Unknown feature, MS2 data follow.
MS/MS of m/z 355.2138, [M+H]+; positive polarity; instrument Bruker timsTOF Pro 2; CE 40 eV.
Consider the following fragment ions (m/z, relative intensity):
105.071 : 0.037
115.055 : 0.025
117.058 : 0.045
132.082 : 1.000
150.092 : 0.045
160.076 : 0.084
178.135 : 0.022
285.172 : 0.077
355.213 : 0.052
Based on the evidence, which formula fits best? C20H26N4O2. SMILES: N1(C(=O)c2ccc3c(n2)CCCC3)CCCC(c2noc(C(C)C)n2)C1. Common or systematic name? 2-{3-[5-(propan-2-yl)-1,2,4-oxadiazol-3-yl]piperidine-1-carbonyl}-5,6,7,8-tetrahydroquinoline.
